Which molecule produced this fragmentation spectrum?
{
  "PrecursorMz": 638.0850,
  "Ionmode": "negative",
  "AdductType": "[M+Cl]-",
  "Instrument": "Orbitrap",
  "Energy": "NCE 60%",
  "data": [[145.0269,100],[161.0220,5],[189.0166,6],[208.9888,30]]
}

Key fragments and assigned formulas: 208.9888 C7H4F3O2S-; 161.0220 C7H4F3O-; 145.0269 C7H4F3-
What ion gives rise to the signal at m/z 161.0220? C7H4F3O-
What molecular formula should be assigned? C27H23F6NO6S
Double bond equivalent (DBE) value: 14
Write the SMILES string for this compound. CC(C)(CC1CN(S(=O)(=O)c2cccc(C(F)(F)F)c2)c2cc(-c3cc(F)cc(OC(F)F)c3)ccc2O1)C(=O)O
Title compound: Cintirorgon
